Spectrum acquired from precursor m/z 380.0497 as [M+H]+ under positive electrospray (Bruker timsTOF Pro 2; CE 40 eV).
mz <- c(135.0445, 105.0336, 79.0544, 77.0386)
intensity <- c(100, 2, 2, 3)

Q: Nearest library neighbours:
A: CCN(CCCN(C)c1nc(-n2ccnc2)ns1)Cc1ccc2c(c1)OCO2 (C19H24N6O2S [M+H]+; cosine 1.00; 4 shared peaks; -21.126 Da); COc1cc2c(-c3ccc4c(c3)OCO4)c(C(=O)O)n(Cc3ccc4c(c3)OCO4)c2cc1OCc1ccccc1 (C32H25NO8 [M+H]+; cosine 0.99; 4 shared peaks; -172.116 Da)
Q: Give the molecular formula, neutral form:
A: C17H18BrNO4
Q: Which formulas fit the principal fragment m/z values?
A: 135.0445 C8H7O2+
Q: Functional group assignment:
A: alcohol, secondary amine, benzene ring, aryl bromide
Q: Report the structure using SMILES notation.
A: OC(CNCc1ccc2c(c1)OCO2)COc1ccc(Br)cc1
